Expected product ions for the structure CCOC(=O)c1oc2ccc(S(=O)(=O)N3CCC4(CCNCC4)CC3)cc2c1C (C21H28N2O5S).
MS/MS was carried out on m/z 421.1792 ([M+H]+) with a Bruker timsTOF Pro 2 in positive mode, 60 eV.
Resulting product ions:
#MZ	relative abundance
231.077	100
203.071	67
203.046	39
175.040	78
124.113	22
110.098	23
96.082	49
82.066	35
Collision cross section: 221.9
